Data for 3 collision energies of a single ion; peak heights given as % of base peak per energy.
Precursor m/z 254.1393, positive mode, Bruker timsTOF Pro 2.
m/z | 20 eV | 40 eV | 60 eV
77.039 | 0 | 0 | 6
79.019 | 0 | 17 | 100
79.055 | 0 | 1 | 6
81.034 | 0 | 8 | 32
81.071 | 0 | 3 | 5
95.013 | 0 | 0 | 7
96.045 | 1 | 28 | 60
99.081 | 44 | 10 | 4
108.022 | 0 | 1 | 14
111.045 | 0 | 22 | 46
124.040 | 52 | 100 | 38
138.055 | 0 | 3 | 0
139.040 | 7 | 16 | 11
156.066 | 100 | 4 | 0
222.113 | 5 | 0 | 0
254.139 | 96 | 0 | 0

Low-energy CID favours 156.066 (C7H10NO3+), whereas high-energy CID favours 79.019 (C5H3O+).
Adduct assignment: [M+H]+. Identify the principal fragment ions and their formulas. 156.066 C7H10NO3+, 139.040 C7H7O3+, 124.040 C6H6NO2+, 111.045 C6H7O2+, 108.022 C6H4O2+, 99.081 C6H11O+, 96.045 C5H6NO+, 81.034 C5H5O+. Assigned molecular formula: C13H19NO4. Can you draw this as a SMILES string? COCc1ccc(C(=O)NC2(C)CCCOC2)o1.
